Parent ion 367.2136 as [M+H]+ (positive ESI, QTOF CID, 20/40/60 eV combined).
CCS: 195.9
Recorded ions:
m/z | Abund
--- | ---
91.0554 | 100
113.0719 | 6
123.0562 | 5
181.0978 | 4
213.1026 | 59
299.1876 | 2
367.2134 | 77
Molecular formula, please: C21H26N4O2. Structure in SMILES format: Cc1nn(Cc2ccccc2)c(C)c1C(=O)N1CCN(C(=O)C2CC2)CC1.
